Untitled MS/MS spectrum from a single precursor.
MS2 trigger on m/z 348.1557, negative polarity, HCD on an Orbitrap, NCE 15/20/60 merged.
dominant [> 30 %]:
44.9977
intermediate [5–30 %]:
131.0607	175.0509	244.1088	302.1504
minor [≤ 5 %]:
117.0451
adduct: [M+HCOO]-
neutral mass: 303.1583
precursor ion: C17H22N3O5-
fragments: 302.1504 C16H20N3O3-; 244.1088 C13H14N3O2-; 131.0607 C8H7N2-
neutral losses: CH2O2 (formic acid from the adduct) to 302.1504
formula: C16H21N3O3
rdbe: 8
groups: amide, alcohol, benzene ring, morpholine, imidazole
smiles: CCC(O)c1nc2ccccc2n1CC(=O)N1CCOCC1
